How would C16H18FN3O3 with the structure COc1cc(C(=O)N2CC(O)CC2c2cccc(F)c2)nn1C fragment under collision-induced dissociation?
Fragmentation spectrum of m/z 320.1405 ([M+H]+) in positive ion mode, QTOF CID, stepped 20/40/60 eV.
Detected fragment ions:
{"mass_to_charge": [139.050,198.088,124.027,302.130,320.141,96.032], "h": [100,13,12,8,5,3], "ion": ["C6H7N2O2+","C8H12N3O3+","C5H4N2O2+","C16H17FN3O2+","C16H19FN3O3+","C4H4N2O+"]}
CCS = 174.8
